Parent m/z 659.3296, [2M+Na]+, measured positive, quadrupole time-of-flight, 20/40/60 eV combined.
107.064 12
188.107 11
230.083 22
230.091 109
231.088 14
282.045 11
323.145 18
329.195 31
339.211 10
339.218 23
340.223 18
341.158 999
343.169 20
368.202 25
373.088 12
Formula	C16H22N4O3
Fragments	341.158 C16H22N4NaO3+; 230.091 C12H12N3O2+
Groups	carboxylic acid, amide, piperidine
Smiles	O=C(O)C1CCCCN1C(=O)C1CCN(c2cnccn2)CC1
